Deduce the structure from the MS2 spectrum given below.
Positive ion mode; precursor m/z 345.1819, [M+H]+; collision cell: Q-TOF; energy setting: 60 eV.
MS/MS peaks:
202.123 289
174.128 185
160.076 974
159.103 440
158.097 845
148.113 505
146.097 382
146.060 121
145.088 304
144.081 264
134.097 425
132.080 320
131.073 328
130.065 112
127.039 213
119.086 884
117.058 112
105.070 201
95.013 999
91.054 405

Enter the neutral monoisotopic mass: 344.1736. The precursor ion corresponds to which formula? C19H25N2O4+. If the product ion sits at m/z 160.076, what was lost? C9H15NO3. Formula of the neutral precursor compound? C19H24N2O4. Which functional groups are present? ester; amide; lactam; methoxy; benzene ring. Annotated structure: N(C(=O)C1(C(=O)OC)CC1)C1CCN(c2c(C)cc(C)cc2C)C1=O.
